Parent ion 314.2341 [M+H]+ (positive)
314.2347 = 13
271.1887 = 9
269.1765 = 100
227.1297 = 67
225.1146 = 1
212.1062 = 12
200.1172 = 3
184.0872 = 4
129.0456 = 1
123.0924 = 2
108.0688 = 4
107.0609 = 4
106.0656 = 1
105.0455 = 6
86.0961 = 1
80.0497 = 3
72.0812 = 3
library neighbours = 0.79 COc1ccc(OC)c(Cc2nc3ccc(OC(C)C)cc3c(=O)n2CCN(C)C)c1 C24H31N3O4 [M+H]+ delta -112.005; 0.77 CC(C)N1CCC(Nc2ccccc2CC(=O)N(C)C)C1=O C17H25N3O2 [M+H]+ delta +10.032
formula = C18H27N5
neutral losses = C2H7N (dimethylamine or ethylamine) to 269.1765
smiles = CC(C)N(CCN(C)C)c1cc(CC)nc(-c2ccncc2)n1
instrument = Bruker timsTOF Pro 2
collision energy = 20/40/60 eV combined
ccs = 178.9
